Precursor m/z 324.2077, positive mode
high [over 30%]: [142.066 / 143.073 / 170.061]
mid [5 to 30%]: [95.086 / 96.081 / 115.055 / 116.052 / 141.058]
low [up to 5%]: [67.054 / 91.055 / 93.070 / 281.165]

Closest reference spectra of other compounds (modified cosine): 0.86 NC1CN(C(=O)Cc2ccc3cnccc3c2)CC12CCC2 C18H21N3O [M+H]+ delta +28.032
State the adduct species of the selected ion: [M+H]+
Elemental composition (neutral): C20H25N3O
Which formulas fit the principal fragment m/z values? 170.061 C11H8NO+, 143.073 C10H9N+, 142.066 C10H8N+, 141.058 C10H7N+, 96.081 C6H10N+, 95.086 C7H11+, 93.070 C7H9+, 67.054 C5H7+
Substructure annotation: amide; tertiary amine; benzene ring; pyridine; piperidine; pyrrolidine
Identify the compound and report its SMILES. N1(C)CCC2(CCCN2C(=O)Cc2cccc3ncccc23)CC1
Which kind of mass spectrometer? Bruker timsTOF Pro 2
Energy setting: 60 eV
Collision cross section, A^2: 177.0
